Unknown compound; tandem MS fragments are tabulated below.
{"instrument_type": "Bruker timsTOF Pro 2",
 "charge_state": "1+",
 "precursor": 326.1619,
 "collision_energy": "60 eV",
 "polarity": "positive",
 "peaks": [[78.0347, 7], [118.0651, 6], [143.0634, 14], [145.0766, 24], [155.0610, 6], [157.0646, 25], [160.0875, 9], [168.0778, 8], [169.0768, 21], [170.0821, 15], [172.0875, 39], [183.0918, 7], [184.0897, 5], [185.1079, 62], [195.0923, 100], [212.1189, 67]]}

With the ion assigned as [M+H]+, the free molecule has mass 326.1619 - 1.0073 = 325.1546.
formula_candidates=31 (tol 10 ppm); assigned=C17H19N5O2; error=+2.3 ppm; rdbe=11
Product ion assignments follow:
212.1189 C13H14N3+, loss of C4H6N2O2
195.0923 C13H11N2+, loss of C4H9N3O2
172.0875 C10H10N3+, loss of C7H10N2O2
169.0768 C11H9N2+, loss of C6H11N3O2
168.0778 C7H10N3O2+, loss of C10H10N2
160.0875 C9H10N3+, loss of C8H10N2O2
145.0766 C9H9N2+, loss of C8H11N3O2
Output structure Cc1ccc2ncnc(N3CC(O)C(Oc4cnn(C)c4)C3)c2c1, formula C17H19N5O2.
Closely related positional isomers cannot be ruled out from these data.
